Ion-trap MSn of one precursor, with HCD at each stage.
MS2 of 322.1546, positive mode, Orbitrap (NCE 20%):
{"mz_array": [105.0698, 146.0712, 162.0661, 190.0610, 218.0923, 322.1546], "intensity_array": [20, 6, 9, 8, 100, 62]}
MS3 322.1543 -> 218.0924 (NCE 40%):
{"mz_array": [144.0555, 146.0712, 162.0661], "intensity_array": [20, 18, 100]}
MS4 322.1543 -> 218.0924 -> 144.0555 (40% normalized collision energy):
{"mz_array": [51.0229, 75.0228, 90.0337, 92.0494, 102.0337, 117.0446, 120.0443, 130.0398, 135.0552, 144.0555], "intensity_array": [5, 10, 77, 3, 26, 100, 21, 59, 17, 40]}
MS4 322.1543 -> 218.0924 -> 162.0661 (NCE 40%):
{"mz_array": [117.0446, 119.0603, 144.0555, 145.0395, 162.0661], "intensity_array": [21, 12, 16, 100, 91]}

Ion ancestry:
C19H20N3O2+ -(C8H8)-> C11H12N3O2+ -(C3H6O2)-> C8H6N3+
C19H20N3O2+ -(C8H8)-> C11H12N3O2+ -(C3H4O)-> C8H8N3O+
Adduct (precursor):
[M+H]+
Formula:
C19H19N3O2
SMILES:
CCOC(=O)c1nc(NC(C)c2ccccc2)c2ccccc2n1
